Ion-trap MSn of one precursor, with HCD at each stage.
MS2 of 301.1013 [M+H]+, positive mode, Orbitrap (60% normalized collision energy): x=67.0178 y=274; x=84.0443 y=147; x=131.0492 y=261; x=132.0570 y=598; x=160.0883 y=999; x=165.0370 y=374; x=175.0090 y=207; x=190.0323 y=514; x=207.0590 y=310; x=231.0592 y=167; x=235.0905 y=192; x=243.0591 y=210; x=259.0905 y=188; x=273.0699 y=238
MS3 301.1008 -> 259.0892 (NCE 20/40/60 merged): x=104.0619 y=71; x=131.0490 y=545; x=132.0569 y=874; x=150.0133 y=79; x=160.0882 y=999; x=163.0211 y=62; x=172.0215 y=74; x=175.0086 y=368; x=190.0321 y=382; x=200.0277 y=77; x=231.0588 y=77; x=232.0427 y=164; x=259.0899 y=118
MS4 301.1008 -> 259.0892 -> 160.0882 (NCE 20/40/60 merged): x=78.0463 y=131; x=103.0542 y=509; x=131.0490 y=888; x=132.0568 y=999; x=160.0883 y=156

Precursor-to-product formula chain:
C16H17N2O2S+ -(C2H2O)-> C14H15N2OS+
Question: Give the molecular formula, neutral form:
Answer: C16H16N2O2S
Question: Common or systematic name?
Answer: 3-(4-ethoxyphenyl)-2,5-dimethyl-7H-[1,3]thiazolo[3,2-a]pyrimidin-7-one
Question: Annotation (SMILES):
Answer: CCOc1ccc(-c2c(C)sc3nc(=O)cc(C)n23)cc1
